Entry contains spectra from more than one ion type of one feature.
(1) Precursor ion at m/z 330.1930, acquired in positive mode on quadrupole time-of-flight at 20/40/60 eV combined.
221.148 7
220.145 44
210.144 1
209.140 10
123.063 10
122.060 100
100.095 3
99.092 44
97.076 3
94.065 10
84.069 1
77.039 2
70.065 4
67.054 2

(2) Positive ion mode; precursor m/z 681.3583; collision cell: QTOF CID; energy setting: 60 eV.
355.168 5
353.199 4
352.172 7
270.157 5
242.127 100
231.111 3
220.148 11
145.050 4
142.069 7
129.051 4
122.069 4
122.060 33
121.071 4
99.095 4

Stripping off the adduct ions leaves 329.1857 from 330.1930 as [M+H]+; 329.1845 from 681.3583 as [2M+Na]+.
1. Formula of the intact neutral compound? C17H23N5O2
2. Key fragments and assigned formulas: from the [M+H]+ precursor, 220.145 C12H18N3O+, 209.140 C10H17N4O+, 122.060 C7H8NO+, 99.092 C5H11N2+, 94.065 C6H8N+
3. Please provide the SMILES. Cc1cc(C)c(C(=O)N2CCN(C)C(c3nc(C4CC4)no3)C2)[nH]1
